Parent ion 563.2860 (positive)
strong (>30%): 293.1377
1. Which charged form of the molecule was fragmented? [2M+Na]+
2. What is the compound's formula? C15H18N4O
3. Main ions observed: 293.1377 C15H18N4NaO+
4. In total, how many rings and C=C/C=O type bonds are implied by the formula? 9
5. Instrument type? Bruker timsTOF Pro 2
6. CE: 60 eV
7. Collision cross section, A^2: 249.9
